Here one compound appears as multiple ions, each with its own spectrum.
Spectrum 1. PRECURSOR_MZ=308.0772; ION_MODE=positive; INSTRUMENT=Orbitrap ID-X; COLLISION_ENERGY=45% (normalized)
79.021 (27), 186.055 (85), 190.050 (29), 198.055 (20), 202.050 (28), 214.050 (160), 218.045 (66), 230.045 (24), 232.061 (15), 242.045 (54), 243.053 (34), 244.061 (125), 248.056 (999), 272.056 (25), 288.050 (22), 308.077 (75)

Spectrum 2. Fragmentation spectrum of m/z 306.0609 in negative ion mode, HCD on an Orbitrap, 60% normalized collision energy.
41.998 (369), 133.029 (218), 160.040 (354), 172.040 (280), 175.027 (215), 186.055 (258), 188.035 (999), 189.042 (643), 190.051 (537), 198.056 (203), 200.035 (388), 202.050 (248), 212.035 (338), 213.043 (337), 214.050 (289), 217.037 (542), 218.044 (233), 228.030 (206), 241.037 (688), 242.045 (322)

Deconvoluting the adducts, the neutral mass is 307.0699 from 308.0772 as [M+H]+, 307.0682 from 306.0609 as [M-H]-.
{"formula": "C14H13NO7", "fragments": "from the [M-H]- precursor, 200.035 C11H6NO3-; 190.051 C10H8NO3-; 189.042 C10H7NO3-; 188.035 C10H6NO3-; 41.998 CNO-", "class": "Quinolines and derivatives / Benzoquinolines", "name": "Narciclasine", "smiles": "O=C1NC2C(=CC(O)C(O)C2O)c2cc3c(c(O)c21)OCO3"}
